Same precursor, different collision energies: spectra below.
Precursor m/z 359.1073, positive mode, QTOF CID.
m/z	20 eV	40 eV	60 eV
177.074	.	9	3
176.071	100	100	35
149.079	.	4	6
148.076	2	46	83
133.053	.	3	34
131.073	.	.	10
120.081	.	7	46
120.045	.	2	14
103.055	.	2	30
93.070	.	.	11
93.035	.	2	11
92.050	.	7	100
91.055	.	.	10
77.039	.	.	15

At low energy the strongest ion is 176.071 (C10H10NO2+), but at high energy 92.050 (C6H6N+) outgrows it.
- Which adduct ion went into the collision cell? [M+H]+
- Note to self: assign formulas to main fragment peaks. 176.071 C10H10NO2+, 148.076 C9H10NO+, 133.053 C8H7NO+, 131.073 C9H9N+, 120.081 C8H10N+, 120.045 C7H6NO+, 103.055 C8H7+, 92.050 C6H6N+
- Give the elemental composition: C18H18N2O4S
- Known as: N-(1,1-dioxo-2,3-dihydro-1lambda6-benzothiophen-3-yl)-3-propanamidobenzamide
- Deduced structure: CCC(=O)Nc1cccc(C(=O)NC2CS(=O)(=O)c3ccccc32)c1
